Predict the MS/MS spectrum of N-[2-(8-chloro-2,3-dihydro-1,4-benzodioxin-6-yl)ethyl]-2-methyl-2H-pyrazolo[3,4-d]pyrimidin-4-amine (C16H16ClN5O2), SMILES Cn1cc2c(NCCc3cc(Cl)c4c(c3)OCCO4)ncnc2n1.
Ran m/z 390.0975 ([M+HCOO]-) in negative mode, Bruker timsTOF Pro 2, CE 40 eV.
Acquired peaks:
132.031 22 C5H2N5-
133.039 27
133.045 20
148.063 433 C6H6N5-
154.991 999 C7H4ClO2-
183.020 209
344.081 48
344.092 154 C16H15ClN5O2-
